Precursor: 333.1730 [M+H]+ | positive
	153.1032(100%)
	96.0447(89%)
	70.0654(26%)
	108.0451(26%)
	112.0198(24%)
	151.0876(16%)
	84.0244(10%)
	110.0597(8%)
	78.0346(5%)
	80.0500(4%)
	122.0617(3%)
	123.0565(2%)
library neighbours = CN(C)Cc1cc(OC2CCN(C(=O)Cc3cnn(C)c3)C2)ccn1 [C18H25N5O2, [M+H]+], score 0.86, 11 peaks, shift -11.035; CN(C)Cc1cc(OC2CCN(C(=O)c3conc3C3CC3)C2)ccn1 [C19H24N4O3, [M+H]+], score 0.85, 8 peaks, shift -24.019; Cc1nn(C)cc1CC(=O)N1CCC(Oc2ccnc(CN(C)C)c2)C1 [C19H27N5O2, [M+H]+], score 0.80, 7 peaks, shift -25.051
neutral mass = 332.1649
formula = C17H21FN4O2
fragments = 112.0198 C5H3FNO+, 110.0597 C6H8NO+, 96.0447 C5H6NO+, 84.0244 C4H3FN+, 80.0500 C5H6N+, 70.0654 C4H8N+
name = [(4-{[1-(4-fluoro-1H-pyrrole-2-carbonyl)pyrrolidin-3-yl]oxy}pyridin-2-yl)methyl]dimethylamine
smiles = CN(C)Cc1cc(OC2CCN(C(=O)c3cc(F)c[nH]3)C2)ccn1
instrument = Bruker timsTOF Pro 2
collision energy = 60 eV
ccs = 175.8
